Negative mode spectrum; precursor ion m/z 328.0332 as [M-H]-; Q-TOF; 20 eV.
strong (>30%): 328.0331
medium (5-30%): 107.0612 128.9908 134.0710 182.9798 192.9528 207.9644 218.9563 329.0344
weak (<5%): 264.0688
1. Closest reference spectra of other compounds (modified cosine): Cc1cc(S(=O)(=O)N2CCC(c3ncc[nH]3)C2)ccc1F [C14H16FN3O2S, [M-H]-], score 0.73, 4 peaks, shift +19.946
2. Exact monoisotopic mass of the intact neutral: 329.0401
3. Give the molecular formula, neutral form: C13H13ClFN3O2S
4. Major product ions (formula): 207.9644 C6H4ClFNO2S-, 192.9528 C6H3ClFO2S-, 107.0612 C6H7N2-
5. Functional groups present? sulfonamide, benzene ring, pyrazole, aryl fluoride, aryl chloride
6. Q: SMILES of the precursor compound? CC1CN(S(=O)(=O)c2cc(F)ccc2Cl)Cc2c[nH]nc21
7. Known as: 5-(2-chloro-5-fluorobenzenesulfonyl)-7-methyl-2H,4H,5H,6H,7H-pyrazolo[4,3-c]pyridine
